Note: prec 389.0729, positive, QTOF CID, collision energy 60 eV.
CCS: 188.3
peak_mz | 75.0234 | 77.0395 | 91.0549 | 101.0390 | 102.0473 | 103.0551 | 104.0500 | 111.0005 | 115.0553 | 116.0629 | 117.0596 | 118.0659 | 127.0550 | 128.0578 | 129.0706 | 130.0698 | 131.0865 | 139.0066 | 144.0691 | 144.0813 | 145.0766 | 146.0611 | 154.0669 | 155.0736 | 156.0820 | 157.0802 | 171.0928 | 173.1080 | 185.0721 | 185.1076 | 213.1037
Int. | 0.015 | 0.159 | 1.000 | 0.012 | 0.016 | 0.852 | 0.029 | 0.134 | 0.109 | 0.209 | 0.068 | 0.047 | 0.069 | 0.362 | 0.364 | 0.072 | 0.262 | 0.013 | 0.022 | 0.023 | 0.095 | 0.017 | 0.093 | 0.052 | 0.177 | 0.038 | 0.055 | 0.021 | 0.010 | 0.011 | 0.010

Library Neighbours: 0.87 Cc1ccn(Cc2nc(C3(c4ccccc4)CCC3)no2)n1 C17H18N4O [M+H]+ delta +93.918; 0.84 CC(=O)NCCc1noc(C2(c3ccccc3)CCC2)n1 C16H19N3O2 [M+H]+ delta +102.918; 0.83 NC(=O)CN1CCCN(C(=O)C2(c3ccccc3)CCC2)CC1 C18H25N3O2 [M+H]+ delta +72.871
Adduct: [M+H]+
Candidate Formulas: C19H17ClN2O3S (+2.0 ppm), C15H17ClN2O8 (-4.4 ppm), C16H18ClF5OS (-7.9 ppm), C10H15F6N2O5P (+8.6 ppm), C15H13ClN8OS (+8.9 ppm); 210 CHNOPSFCl formulas within 10 ppm
Formula: C19H17ClN2O3S
Fragments: 145.0766 C9H9N2+; 131.0865 C10H11+; 129.0706 C10H9+; 116.0629 C9H8+; 115.0553 C9H7+; 103.0551 C8H7+; 91.0549 C7H7+; 77.0395 C6H5+
Smiles: O=S(=O)(Cc1nc(C2(c3ccccc3)CCC2)no1)c1ccc(Cl)cc1
